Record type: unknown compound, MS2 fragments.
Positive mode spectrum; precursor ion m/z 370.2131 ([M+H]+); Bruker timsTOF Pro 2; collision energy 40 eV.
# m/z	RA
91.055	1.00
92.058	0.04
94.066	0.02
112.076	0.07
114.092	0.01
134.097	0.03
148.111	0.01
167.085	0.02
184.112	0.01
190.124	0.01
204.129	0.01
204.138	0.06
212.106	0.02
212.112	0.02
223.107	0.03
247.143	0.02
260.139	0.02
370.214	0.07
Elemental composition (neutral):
C21H27N3O3
Best-matching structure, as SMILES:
O=C(NCC1CN(Cc2ccccc2)CCCO1)c1onc2c1CCCC2
